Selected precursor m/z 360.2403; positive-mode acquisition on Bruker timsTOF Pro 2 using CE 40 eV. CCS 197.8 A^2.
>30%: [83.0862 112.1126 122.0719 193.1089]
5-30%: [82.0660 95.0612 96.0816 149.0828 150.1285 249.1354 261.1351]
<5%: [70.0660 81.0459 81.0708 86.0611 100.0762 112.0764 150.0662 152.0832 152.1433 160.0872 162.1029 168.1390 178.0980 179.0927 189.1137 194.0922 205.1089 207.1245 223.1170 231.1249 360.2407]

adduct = [M+H]+
neutral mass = 359.2321
candidate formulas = C14H32F3N5S (-0.1 ppm), C17H34N3O3P (-2.1 ppm), C19H29N5O2 (+2.5 ppm), C19H37NOS2 (+3.8 ppm); 18 CHNOPSFCl formulas within 10 ppm
formula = C19H29N5O2
fragments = 193.1089 C9H13N4O+, 122.0719 C6H8N3+, 112.1126 C7H14N+
smiles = CNc1nc(C)cc(C(=O)N2CCOC3(CN(CC4CCCC4)C3)C2)n1
